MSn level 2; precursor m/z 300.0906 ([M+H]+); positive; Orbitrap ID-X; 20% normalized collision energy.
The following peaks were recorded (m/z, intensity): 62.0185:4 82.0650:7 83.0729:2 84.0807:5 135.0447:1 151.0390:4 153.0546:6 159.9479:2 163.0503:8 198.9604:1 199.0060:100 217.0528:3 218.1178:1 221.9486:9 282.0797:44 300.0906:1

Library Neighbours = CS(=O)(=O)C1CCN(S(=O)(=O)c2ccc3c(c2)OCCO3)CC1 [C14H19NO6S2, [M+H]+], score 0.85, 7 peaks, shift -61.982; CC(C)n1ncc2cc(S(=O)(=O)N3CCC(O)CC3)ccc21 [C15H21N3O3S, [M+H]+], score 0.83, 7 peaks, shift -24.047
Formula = C13H17NO5S
Precursor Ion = C13H18NO5S+
Fragments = 282.0797 C13H16NO4S+; 199.0060 C8H7O4S+; 82.0650 C5H8N+
Neutral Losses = H2O (water) to 282.0797
Groups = alcohol; sulfonamide; benzene ring; pyrrolidine
Smiles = C1N(S(=O)(=O)c2ccc3c(c2)OCCO3)CCC1(C)O
